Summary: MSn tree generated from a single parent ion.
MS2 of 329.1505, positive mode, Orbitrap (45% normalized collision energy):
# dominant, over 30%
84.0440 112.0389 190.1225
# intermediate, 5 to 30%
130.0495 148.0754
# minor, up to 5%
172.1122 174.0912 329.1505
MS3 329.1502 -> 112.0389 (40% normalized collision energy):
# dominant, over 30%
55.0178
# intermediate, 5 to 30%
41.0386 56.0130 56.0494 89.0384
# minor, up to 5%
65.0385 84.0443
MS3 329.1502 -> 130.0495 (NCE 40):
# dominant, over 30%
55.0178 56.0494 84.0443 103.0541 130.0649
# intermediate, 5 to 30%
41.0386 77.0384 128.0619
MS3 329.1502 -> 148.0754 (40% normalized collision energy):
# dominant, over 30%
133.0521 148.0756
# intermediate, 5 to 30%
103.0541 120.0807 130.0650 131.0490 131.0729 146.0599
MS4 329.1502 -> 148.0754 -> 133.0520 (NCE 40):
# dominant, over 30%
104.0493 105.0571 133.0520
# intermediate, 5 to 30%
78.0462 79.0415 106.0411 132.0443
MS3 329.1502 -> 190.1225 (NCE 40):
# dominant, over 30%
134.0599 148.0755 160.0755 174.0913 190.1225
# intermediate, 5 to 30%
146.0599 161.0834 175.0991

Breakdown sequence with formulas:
C18H21N2O4+ -(C13H15NO2)-> C5H6NO2+
C18H21N2O4+ -(C13H13NO)-> C5H8NO3+
C18H21N2O4+ -(C9H11NO3)-> C9H10NO+ -(CH3)-> C8H7NO+
C18H21N2O4+ -(C6H5NO3)-> C12H16NO+
Q: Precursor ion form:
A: [M+H]+
Q: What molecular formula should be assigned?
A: C18H20N2O4
Q: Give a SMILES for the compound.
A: C1(=O)CCC(=O)N1CC(=O)Oc1ccc2c(c1)C(C)=CC(C)(C)N2
